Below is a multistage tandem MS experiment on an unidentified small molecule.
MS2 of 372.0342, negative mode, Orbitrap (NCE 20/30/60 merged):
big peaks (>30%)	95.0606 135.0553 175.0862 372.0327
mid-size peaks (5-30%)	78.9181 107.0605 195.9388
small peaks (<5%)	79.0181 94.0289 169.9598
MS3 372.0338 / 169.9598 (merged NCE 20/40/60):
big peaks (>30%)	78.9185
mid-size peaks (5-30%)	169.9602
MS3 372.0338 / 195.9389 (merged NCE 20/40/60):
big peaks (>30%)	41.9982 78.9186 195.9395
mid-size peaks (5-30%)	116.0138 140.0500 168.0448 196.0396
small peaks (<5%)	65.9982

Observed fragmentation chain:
C17H15BrN3O2-, minus C11H10N2O2 gives C6H5BrN-
C17H15BrN3O2-, minus C10H12N2O gives C7H3BrNO-
So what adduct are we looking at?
[M-H]-
What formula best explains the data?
C17H16BrN3O2
Compound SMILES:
Cc1cc(C)n(Cc2ccc(C(=O)Nc3cccc(Br)c3)o2)n1
